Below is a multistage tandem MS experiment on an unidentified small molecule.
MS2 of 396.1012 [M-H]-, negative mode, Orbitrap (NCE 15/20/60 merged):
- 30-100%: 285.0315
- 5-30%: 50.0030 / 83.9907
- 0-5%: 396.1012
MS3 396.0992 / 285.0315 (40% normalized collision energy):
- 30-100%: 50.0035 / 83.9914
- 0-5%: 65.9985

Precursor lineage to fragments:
C18H17F3N3O2S-, minus C6H9NO gives C12H8F3N2OS-
Question: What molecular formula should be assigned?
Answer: C18H18F3N3O2S
Question: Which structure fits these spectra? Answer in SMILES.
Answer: O=C(NCc1cccc(C(F)(F)F)c1)c1csc(C(=O)NC2CCCC2)n1
Question: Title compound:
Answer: N2-CYCLOPENTYL-N4-{[3-(TRIFLUOROMETHYL)PHENYL]METHYL}-1,3-THIAZOLE-2,4-DICARBOXAMIDE
